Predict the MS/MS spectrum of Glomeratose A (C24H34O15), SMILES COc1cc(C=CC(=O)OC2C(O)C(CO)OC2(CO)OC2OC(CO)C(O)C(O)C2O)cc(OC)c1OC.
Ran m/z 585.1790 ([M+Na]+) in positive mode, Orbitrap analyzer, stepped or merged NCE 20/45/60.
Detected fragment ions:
s >30%: 423.1269 [C18H24NaO10+] 585.1824. m 5-30%: 167.0310 [C6H8NaO4+] 203.0526 [C6H12NaO6+].
